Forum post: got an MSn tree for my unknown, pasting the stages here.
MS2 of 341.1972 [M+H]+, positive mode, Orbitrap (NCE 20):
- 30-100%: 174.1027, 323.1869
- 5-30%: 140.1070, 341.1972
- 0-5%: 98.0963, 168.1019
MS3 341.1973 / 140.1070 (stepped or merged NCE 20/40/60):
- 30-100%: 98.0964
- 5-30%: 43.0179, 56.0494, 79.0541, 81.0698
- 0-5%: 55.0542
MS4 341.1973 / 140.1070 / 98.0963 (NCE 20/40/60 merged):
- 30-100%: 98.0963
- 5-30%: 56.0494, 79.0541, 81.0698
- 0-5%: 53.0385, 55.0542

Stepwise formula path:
C19H25N4O2+, minus C11H11N3O gives C8H14NO+, minus C2H2O gives C6H12N+
Q: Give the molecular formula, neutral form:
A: C19H24N4O2
Q: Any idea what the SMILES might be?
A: CC(=O)NC1(C(=O)Nc2cc(C)n(-c3ccccc3)n2)CCCCC1
Q: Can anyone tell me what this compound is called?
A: 1-acetamido-N-(5-methyl-1-phenyl-1H-pyrazol-3-yl)cyclohexane-1-carboxamide
